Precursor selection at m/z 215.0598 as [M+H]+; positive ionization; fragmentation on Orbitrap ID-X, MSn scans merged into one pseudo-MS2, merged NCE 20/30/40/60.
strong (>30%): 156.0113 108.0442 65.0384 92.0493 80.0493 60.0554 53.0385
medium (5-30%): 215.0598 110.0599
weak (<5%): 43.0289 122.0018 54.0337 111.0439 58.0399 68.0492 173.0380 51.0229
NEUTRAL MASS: 214.0524
CANDIDATE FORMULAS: C7H10N4O2S (+0.4 ppm), C8H16Cl2O2 (-1.0 ppm), C7H7F5N2 (-1.9 ppm), C6H12ClFN2O3 (+2.2 ppm); 8 CHNOPSFCl formulas within 5 ppm
FORMULA: C7H10N4O2S
NAME: sulfaguanidine
SMILES: Nc1ccc(S(=O)(=O)N=C(N)N)cc1
